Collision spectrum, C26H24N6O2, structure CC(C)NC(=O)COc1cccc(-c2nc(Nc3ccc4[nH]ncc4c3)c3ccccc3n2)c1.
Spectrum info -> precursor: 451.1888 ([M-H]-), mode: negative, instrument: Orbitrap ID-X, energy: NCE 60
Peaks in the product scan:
350.104:100[C21H12N5O-] 351.111:76 322.107:69[C20H12N5-] 348.088:22 352.119:20[C21H14N5O-] 323.115:10[C20H13N5-] 205.063:8[C13H7N3-] 323.094:7
